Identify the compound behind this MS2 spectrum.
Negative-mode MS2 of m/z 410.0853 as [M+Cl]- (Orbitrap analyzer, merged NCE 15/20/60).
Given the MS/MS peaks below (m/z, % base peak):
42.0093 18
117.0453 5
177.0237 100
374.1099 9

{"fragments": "374.1099 C20H16N5OS-; 177.0237 C7H5N4S-", "neutral_losses": "ClH (hydrogen chloride) to 374.1099", "formula": "C20H17N5OS", "groups": "amide, thioether, benzene ring", "smiles": "O=C(CCSc1nnnn1-c1ccccc1)Nc1cccc2ccccc12"}
